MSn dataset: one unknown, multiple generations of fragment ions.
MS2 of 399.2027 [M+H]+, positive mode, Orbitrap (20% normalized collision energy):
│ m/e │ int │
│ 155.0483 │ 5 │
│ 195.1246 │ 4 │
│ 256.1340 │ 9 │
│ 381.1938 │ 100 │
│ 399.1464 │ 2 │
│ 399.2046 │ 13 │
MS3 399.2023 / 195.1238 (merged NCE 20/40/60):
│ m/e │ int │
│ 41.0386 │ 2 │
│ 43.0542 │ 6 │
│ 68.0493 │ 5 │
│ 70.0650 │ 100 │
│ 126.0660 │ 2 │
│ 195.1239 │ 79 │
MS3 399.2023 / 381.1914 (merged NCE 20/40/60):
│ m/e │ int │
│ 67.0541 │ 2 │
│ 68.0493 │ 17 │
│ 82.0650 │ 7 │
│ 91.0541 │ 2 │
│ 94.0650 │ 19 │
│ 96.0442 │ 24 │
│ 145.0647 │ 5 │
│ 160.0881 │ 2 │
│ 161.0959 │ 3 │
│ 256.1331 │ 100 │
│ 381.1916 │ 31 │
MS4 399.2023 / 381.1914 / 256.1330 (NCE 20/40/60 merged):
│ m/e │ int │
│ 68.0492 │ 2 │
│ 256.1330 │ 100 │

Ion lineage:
C21H27N4O4+, minus C12H12O3 gives C9H15N4O+
C21H27N4O4+, minus H2O gives C21H25N4O3+, minus C5H7N3O gives C16H18NO2+
{"formula": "C21H26N4O4", "smiles": "CC(=O)Nc1cnn(C2CCN(C(=O)COc3cccc4c3OC(C)(C)C4)C2)c1"}
